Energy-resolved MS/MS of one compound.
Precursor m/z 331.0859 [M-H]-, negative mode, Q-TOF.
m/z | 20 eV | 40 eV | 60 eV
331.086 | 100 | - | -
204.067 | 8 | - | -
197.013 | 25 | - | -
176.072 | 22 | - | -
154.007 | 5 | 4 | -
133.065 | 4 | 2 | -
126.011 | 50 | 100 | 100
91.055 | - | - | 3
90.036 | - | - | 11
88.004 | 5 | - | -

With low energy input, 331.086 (C17H16ClN2O3-) is the prominent product ion; with high energy input, 126.011 (C6H5ClN-) is.
Determine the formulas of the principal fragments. 197.013 C8H6ClN2O2-, 176.072 C10H10NO2-, 126.011 C6H5ClN-, 90.036 C6H4N-
From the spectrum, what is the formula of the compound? C17H17ClN2O3
Structure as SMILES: O=C(Nc1cccc(Cl)c1)C(=O)NC(CO)Cc1ccccc1
